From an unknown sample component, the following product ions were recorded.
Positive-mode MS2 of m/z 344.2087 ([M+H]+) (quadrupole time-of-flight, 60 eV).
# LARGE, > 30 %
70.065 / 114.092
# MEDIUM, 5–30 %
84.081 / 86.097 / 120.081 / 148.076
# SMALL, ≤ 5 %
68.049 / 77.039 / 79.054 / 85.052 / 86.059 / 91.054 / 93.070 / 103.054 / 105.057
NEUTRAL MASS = 343.2008
PRECURSOR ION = C18H26N5O2+
FRAGMENTS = 148.076 C9H10NO+, 120.081 C8H10N+, 114.092 C6H12NO+, 84.081 C5H10N+, 70.065 C4H8N+
DIAGNOSTIC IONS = 77.039 = phenyl
FORMULA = C18H25N5O2
RDBE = 9
GROUPS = amide; tertiary amine; aniline nitrogen; benzene ring; morpholine; pyrazole
SMILES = CN(C)c1ccc(C(=O)Nc2cnn(CCN3CCOCC3)c2)cc1
